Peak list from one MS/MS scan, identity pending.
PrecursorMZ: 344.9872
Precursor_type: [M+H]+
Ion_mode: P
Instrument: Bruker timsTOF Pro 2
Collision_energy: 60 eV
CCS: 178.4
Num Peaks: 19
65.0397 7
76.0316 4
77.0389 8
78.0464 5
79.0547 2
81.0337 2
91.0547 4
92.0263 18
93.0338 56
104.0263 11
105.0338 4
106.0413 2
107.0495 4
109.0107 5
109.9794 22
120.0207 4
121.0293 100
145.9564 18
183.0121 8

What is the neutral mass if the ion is [M+H]+? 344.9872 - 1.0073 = 343.9799 Da.
Accurate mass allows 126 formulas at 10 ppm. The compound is C13H10Cl2N2O3S (+2.9 ppm, 9 rings plus double bonds).
Diagnostic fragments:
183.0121 C8H7O3S+, loss of C5H4Cl2N2
145.9564 C5H2Cl2N+, loss of C8H9NO3S
109.9794 C5HClN+, loss of C8H10ClNO3S
109.0107 C6H5S+, loss of C7H6Cl2N2O3
77.0389 C6H5+, loss of C7H6Cl2N2O3S; phenyl
Substructures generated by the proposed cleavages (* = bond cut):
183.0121 *C(=O)c1ccc(S(C)(=O)=O)cc1
145.9564 *c1ncc(Cl)cc1Cl
77.0389 *c1ccc(*)cc1
The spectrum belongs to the C13H10Cl2N2O3S compound CS(=O)(=O)c1ccc(C(=O)Nc2ncc(Cl)cc2Cl)cc1.
